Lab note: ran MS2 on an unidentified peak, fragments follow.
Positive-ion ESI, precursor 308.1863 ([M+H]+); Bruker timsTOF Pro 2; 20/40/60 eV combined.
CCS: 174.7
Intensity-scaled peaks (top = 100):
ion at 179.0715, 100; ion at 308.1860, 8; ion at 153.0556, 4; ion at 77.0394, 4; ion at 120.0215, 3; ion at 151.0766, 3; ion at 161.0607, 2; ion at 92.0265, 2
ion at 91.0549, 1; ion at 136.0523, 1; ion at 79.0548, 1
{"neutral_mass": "307.1784", "precursor_ion": "C17H26NO4+", "fragments": "179.0715 C10H11O3+, 153.0556 C8H9O3+, 120.0215 C7H4O2+, 77.0394 C6H5+", "diagnostic_ions": "77.0394 = phenyl", "formula": "C17H25NO4", "smiles": "COc1cc(CN2CCCCC(CO)C2)cc2c1OCCO2", "name": "{1-[(8-methoxy-2,3-dihydro-1,4-benzodioxin-6-yl)methyl]azepan-3-yl}methanol"}
